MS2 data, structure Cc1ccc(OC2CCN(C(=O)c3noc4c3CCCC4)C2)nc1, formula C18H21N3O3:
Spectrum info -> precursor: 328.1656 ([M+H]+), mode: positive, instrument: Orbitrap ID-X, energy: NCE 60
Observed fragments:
30-100%: 70.0648 110.0597 122.0597 168.0655 | 5-30%: 67.0539 68.0491 79.0539 80.0491 94.0648 95.0488 96.0440 150.0548 | 0-5%: 80.0127 92.0492 162.0914
